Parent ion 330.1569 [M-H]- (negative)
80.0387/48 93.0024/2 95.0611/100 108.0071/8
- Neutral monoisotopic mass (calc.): 331.1644
- Which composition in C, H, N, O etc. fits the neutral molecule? C16H21N5O3
- Which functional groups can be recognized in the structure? amide; piperidine; imidazole; pyrimidine
- Identify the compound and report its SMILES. CCc1nccn1C1CCCN(C(=O)Cn2ccc(=O)[nH]c2=O)C1
- Instrument: Bruker timsTOF Pro 2
- Collision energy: 60 eV
- CCS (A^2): 177.3
